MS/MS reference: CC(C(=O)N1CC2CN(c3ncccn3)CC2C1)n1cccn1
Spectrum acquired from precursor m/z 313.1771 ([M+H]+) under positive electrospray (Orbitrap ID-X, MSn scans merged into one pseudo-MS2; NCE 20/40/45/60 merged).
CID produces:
moz=44.0494 rel=0.09; moz=68.0493 rel=0.05; moz=69.0446 rel=0.06; moz=72.0806 rel=0.15; moz=95.0602 rel=0.47; moz=97.0395 rel=0.04; moz=122.0711 rel=0.14; moz=125.0708 rel=0.02; moz=146.0711 rel=0.09; moz=158.0712 rel=0.03; moz=160.0869 rel=0.03; moz=189.1134 rel=0.06; moz=191.1290 rel=0.16; moz=217.1449 rel=0.02; moz=245.1397 rel=0.09; moz=313.1767 rel=1.00
